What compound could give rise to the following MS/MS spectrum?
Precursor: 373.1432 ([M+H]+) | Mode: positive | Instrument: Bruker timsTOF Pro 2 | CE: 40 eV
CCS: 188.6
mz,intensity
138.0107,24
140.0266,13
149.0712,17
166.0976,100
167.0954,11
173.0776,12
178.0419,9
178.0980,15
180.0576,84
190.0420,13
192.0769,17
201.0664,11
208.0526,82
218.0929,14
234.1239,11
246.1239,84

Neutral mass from [M+H]+: 373.1432 - 1.0073 = 372.1359 Da.
Taking C19H21ClN4O2 from the 106 candidates at 10 ppm (+1.7 ppm error, RDBE 11).
Main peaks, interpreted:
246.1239 C13H16N3O2+, loss of C6H6ClN
208.0526 C11H11ClNO+, loss of C8H11N3O
180.0576 C10H11ClN+, loss of C9H11N3O2
166.0976 C8H12N3O+, loss of C11H10ClNO
138.0107 C7H5ClN+, loss of C12H17N3O2
Suggested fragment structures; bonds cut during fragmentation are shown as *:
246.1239 *CCC(C*)C(=O)Nc1cc(C(=O)N(C)C)ccn1
208.0526 *C(=O)C1CCN(c2ccccc2Cl)C1
180.0576 *C1CCN(c2ccccc2Cl)C1
166.0976 *Nc1cc(C(=O)N(C)C)ccn1
Record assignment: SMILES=CN(C)C(=O)c1ccnc(NC(=O)C2CCN(c3ccccc3Cl)C2)c1; formula=C19H21ClN4O2
